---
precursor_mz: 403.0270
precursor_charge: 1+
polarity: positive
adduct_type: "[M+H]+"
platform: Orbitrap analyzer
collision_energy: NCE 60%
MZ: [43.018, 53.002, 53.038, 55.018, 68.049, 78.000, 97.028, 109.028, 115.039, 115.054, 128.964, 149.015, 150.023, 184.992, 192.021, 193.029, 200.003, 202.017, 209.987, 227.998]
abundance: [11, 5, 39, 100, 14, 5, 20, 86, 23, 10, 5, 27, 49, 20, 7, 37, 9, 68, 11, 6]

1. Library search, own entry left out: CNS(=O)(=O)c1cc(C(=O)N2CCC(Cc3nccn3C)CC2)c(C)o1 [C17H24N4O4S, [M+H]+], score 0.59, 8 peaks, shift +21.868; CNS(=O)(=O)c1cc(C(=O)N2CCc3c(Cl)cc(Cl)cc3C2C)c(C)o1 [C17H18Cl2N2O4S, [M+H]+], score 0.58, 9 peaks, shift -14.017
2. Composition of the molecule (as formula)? C16H16Cl2N2O4S
3. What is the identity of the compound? 4-(5,7-dichloro-1,2,3,4-tetrahydroisoquinoline-2-carbonyl)-N,5-dimethylfuran-2-sulfonamide
4. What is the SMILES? CNS(=O)(=O)c1cc(C(=O)N2CCc3c(Cl)cc(Cl)cc3C2)c(C)o1
